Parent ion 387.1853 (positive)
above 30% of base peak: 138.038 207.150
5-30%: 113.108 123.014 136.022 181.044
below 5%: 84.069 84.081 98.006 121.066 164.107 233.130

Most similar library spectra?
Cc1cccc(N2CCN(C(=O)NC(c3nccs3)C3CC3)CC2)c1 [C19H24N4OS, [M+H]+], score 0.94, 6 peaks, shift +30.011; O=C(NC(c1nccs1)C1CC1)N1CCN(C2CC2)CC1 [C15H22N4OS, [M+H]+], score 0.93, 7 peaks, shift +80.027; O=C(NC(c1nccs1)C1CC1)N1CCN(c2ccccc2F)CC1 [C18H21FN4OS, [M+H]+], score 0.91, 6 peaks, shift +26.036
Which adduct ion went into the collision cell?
[M+H]+
Which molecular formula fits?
C20H26N4O2S
Resolved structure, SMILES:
O=C(NC(c1nccs1)C1CC1)N1CCN(CCOc2ccccc2)CC1
Which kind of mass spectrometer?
Bruker timsTOF Pro 2
CE:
20/40/60 eV combined
CCS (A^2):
196.5
